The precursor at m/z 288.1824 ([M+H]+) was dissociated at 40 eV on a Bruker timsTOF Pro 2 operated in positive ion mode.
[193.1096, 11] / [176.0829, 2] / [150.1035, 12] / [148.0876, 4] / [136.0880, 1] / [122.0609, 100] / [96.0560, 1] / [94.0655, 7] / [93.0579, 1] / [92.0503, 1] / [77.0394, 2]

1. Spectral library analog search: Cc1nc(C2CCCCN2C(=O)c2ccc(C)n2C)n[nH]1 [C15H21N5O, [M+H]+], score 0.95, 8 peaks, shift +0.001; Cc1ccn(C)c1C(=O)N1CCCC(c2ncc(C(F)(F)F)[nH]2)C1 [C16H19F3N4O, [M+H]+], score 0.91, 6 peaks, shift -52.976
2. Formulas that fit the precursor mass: C7H23ClFN9 (+0.8 ppm), C15H21N5O (+1.8 ppm), C15H29NS2 (+3.4 ppm), C14H26ClN3O (-4.6 ppm), C9H23F2N5O3 (-6.2 ppm); 10 CHNOPSFCl formulas within 10 ppm
3. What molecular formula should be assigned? C15H21N5O
4. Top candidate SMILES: Cc1nc(C2CCCCN2C(=O)c2c(C)ccn2C)n[nH]1
